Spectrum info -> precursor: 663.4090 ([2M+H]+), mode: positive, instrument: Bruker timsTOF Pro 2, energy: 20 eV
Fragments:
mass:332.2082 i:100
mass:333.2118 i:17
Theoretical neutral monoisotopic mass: 331.2008. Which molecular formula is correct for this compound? C17H25N5O2. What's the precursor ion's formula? C34H51N10O4+.
